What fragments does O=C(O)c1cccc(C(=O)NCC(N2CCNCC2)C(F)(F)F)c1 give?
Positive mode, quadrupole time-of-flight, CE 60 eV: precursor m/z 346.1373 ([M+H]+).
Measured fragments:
major (over 30%): [149.025 [C8H5O3+],121.029 [C7H5O2+]]
moderate (5 to 30%): [93.034,65.040]
minor (up to 5%): [260.054 [C11H9F3NO3+],152.069 [C6H9F3N+],138.053 [C5H7F3N+],124.037 [C4H5F3N+],112.100 [C6H12N2+],103.019,97.077 [C5H9N2+],84.069 [C4H8N2+],83.061 [C4H7N2+],75.024]
